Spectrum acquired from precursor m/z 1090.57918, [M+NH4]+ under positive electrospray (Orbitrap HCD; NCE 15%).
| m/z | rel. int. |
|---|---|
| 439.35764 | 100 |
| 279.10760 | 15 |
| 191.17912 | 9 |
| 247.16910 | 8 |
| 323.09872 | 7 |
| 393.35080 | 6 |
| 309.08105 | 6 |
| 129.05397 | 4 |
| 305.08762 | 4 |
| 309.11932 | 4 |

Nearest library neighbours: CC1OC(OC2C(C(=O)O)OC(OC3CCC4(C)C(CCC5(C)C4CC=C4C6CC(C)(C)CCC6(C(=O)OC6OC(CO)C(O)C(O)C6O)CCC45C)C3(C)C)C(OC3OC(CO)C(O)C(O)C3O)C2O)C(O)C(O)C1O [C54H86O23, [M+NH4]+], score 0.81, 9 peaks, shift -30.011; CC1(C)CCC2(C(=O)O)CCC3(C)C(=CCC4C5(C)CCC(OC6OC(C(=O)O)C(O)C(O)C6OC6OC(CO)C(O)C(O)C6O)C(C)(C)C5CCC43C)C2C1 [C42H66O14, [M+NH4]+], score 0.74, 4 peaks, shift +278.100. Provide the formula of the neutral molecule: C53H84O22. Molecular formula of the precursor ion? C53H88NO22+. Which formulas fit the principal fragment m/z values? 305.08762 C12H17O9+; 279.10760 C11H19O8+; 129.05397 C6H9O3+. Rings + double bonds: 12. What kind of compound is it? Terpene glycosides. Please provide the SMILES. C1CC(OC2OC(C(=O)O)C(O)C(O)C2OC2OCC(O)C(OC3OC(C)C(O)C(O)C3O)C2O)C(C)(C)C2CCC3(C)C(CC=C4C5CC(C)(C)CCC5(C(=O)OC5OC(CO)C(O)C(O)C5O)CCC43C)C12C.
